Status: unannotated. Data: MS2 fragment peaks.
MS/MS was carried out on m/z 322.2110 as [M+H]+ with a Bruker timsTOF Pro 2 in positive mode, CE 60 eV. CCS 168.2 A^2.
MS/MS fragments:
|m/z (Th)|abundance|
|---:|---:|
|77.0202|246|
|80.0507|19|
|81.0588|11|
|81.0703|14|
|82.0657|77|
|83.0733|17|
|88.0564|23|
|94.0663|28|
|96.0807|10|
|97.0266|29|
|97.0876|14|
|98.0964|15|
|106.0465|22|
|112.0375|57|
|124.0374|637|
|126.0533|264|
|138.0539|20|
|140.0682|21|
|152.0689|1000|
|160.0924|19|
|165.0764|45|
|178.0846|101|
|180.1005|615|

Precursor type [M+H]+; M(neutral) = 322.2110 - 1.0073 = 321.2037 Da.
Entry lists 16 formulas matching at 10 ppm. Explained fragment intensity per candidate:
C15H26F3N3O +2.9 ppm, 97%
C13H23N9O +3.6 ppm, 88%
C13H31N5S2 +5.1 ppm, 56%
C18H25F2N3 +6.4 ppm, 12%
C12H27N5O5 +7.8 ppm, 76%
C13H23N9O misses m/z 77.0202; C15H26F3N3O gets it as C3H3F2+.
Fragments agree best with C15H26F3N3O, which has 3 rings plus double bonds and a +2.9 ppm error.
Product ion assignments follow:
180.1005 C8H13F3N+, loss of C7H14N2O
152.0689 C6H9F3N+, loss of C9H18N2O
126.0533 C4H7F3N+, loss of C11H20N2O
124.0374 C4H5F3N+, loss of C11H22N2O
77.0202 C3H3F2+, loss of C12H24FN3O
Likely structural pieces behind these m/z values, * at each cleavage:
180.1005 *C1CCN(CCC(F)(F)F)CC1
Hit: 2-{[1-(3,3,3-trifluoropropyl)piperidin-4-yl]amino}cyclohexane-1-carboxamide, C15H26F3N3O, NC(=O)C1CCCCC1NC1CCN(CCC(F)(F)F)CC1
